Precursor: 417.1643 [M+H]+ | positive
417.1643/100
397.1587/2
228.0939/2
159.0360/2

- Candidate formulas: C20H19F3N6O (-0.5 ppm), C30H21FO (-1.5 ppm), C27H22F2O2 (-4.2 ppm); 82 CHNOPSFCl formulas within 5 ppm
- Top-ranked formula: C20H19F3N6O
- Substructures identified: amide; benzene ring; piperazine; pyrazole; pyrimidine; aryl fluoride
- Report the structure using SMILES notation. Cn1cc(C(=O)N2CCN(c3ncnc(-c4ccccc4)c3F)CC2)c(C(F)F)n1
- Which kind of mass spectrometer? Orbitrap ID-X
- Which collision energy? NCE 20%
